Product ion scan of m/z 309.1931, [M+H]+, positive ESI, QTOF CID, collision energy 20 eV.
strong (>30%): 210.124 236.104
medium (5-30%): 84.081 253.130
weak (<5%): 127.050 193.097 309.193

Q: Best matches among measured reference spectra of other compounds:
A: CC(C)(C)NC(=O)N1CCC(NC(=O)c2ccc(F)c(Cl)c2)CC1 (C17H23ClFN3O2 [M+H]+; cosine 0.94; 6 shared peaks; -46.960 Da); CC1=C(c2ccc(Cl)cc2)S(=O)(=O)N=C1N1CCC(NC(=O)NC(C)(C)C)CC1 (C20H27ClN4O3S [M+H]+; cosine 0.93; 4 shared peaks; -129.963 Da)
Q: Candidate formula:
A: C15H24N4O3
Q: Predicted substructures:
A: amide; urea; piperidine
Q: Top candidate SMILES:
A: Cc1cc(C(=O)NC2CCN(C(=O)NC(C)(C)C)CC2)on1
